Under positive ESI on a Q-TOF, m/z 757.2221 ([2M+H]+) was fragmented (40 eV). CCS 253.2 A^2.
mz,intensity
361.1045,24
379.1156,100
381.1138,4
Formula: C18H22N2O3S2
